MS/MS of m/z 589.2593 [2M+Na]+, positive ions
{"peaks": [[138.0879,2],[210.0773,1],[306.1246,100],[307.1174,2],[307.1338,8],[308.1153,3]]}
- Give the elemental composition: C13H21N3O2S
- Which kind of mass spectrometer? Bruker timsTOF Pro 2
- CE: 60 eV
- CCS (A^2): 251.4
